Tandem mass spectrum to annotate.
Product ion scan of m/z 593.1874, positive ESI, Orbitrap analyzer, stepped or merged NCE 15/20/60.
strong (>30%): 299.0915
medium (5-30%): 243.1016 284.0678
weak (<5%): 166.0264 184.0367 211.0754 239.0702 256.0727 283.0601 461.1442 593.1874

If [M+H]+ is correct, the neutral compound is 593.1874 - 1.0073 = 592.1801 Da.
Searched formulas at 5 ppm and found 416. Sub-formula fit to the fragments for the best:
C24H35Cl2FN6O4S -0.1 ppm, 100%
C29H36O9S2 +0.1 ppm, 100%
C32H33ClN2O5S +0.4 ppm, 100%
C28H32O14 +1.5 ppm, 100%
Tie-break: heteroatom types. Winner C28H32O14 (+1.5 ppm, RDBE 13); runner-up C29H36O9S2 needs more element kinds.
Working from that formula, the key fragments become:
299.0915 C17H15O5+, loss of C11H18O9
284.0678 C16H12O5+, loss of C12H21O9
256.0727 C15H12O4+, loss of C13H21O10
239.0702 C15H11O3+, loss of C13H22O11
Taken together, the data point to COc1ccc(-c2coc3cc(OC4OC(COC5OCC(O)(CO)C5O)C(O)C(O)C4O)c(OC)cc3c2=O)cc1 (C28H32O14).
Biosynthetic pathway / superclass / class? Shikimates and Phenylpropanoids; Isoflavonoids; Isoflavones
